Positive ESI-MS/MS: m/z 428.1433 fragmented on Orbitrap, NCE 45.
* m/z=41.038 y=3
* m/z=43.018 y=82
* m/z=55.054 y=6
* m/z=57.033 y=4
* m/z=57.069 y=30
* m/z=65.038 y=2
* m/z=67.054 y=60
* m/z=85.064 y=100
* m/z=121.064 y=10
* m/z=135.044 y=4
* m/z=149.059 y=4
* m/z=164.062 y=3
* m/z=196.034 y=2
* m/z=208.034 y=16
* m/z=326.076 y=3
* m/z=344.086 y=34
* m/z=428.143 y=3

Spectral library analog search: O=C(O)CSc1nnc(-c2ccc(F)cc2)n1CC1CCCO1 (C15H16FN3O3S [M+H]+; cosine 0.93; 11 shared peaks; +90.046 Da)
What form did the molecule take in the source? [M+H]+
Q: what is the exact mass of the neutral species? 427.1366
Candidate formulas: C10H22F5N9S2 (+0.1 ppm), C22H22FN3O3S (-1.3 ppm), C22H20ClF2N5 (-3.5 ppm), C11H25ClF3N7O3S (-4.7 ppm); 97 CHNOPSFCl formulas within 5 ppm
Neutral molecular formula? C22H22FN3O3S
Identify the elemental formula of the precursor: C22H23FN3O3S+
Fragmentation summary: 344.086 C17H15FN3O2S+; 85.064 C5H9O+; 67.054 C5H7+; 57.069 C4H9+; 43.018 C2H3O+
In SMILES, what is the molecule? COc1cccc(C(=O)CSc2nnc(-c3ccc(F)cc3)n2CC2CCCO2)c1
